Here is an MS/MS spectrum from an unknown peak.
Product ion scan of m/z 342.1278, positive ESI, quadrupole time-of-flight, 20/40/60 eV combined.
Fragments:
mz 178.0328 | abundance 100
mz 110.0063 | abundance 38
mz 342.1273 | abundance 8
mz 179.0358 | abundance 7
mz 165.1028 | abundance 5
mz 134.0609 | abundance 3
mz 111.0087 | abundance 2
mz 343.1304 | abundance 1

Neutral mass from [M+H]+: 342.1278 - 1.0073 = 341.1205 Da.
65 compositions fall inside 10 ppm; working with C18H19N3O2S (+2.1 ppm; RDBE 11).
Explained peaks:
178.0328 C9H8NOS+, loss of C9H12N2O
165.1028 C9H13N2O+, loss of C9H7NOS
Structural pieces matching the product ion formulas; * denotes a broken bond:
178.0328 *Cc1nc(-c2ccsc2)oc1C
165.1028 *N(C)Cc1cccc(C(N)=O)c1
Compound: Cc1oc(-c2ccsc2)nc1CN(C)Cc1cccc(C(N)=O)c1; Formula: C18H19N3O2S
